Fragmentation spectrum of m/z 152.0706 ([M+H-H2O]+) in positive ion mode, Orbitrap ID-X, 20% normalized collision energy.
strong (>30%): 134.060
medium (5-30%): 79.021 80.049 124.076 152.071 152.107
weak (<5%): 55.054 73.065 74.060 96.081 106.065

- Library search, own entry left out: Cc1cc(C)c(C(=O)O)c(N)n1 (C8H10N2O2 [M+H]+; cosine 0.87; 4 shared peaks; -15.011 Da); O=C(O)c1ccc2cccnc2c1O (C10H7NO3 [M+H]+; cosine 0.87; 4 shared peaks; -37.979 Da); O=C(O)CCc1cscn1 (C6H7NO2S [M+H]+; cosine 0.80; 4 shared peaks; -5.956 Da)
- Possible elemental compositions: C8H11NO3 (0.0 ppm), C6H13F2NS (+1.3 ppm)
- what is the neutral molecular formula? C8H11NO3
- Assign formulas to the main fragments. 134.060 C8H8NO+, 124.076 C7H10NO+, 96.081 C6H10N+, 80.049 C5H6N+
- Which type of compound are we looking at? Pyridines and derivatives / Pyridoxines
- What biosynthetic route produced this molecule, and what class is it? Alkaloids; Nicotinic acid alkaloids; Pyridine alkaloids
- What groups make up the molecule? alcohol; pyridine
- Assigned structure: Cc1ncc(CO)c(CO)c1O
- Record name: pyridoxine
